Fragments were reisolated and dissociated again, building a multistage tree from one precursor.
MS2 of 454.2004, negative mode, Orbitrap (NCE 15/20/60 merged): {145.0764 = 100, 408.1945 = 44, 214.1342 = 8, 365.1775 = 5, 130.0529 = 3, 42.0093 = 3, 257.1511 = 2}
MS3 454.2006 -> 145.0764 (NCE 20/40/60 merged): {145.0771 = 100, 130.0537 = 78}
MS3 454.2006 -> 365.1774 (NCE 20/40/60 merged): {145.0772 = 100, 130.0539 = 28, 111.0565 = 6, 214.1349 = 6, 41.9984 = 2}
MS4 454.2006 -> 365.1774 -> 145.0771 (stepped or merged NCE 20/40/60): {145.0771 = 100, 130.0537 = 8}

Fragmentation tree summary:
C22H25FN7O3- -(C13H16FN5O3)-> C9H9N2-
{"adduct": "[M+HCOO]-", "formula": "C21H24FN7O", "smiles": "CCc1cccc(-n2nnnc2N2CCN(C(=O)Nc3ccc(C)c(F)c3)CC2)c1", "name": "4-[1-(3-ETHYLPHENYL)-1H-1,2,3,4-TETRAZOL-5-YL]-N-(3-FLUORO-4-METHYLPHENYL)PIPERAZINE-1-CARBOXAMIDE"}
